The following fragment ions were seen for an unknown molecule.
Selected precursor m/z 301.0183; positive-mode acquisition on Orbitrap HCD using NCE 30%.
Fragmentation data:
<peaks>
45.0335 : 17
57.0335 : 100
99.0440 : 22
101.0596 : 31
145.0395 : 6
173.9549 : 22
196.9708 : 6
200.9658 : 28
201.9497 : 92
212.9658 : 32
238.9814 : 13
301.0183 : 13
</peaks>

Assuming [M+H]+, what neutral mass results? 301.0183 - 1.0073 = 300.0110 Da.
Allowing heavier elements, C11H13BrN2O3 fits at +0.2 ppm (RDBE 6).
Assigned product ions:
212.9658 C7H6BrN2O+, loss of C4H8O2
200.9658 C6H6BrN2O+, loss of C5H8O2
101.0596 C5H9O2+, loss of C6H5BrN2O
99.0440 C5H7O2+, loss of C6H7BrN2O
57.0335 C3H5O+, loss of C8H9BrN2O2
Fragment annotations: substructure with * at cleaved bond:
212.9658 *CNC(=O)c1ncccc1Br
200.9658 *NC(=O)c1ncccc1Br
101.0596 *CC1COCCO1
99.0440 *CC1COCCO1
Final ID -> O=C(NCC1COCCO1)c1ncccc1Br | C11H13BrN2O3
